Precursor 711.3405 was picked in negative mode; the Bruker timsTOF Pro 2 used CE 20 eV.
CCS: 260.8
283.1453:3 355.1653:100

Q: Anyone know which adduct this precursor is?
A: [2M-H]-
Q: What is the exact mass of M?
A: 356.1736
Q: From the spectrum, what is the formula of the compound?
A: C20H24N2O4
Q: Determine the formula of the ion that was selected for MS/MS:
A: C40H47N4O8-
Q: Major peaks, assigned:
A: 355.1653 C20H23N2O4-, 283.1453 C17H19N2O2-
Q: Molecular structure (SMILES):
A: Cc1ccc2nc(C)c(C(=O)N(CCC(=O)O)C3CCOCC3)cc2c1
